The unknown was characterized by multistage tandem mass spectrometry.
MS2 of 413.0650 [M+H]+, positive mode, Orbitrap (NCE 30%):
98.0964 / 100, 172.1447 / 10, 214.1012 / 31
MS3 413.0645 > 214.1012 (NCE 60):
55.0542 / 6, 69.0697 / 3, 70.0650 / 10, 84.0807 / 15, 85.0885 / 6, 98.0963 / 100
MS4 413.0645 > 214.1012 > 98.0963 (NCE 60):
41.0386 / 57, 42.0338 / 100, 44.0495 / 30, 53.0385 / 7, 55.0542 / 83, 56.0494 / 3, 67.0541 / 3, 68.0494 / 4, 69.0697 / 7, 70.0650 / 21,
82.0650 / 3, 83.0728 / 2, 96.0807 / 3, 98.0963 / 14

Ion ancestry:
C16H22BrN4O2S+ -(C7H6BrNO)-> C9H16N3OS+ -(C3H4N2OS)-> C6H12N+
1. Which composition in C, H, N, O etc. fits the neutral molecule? C16H21BrN4O2S
2. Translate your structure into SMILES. O=C(CCN1CCCCC1)NNC(=S)NC(=O)c1ccc(Br)cc1
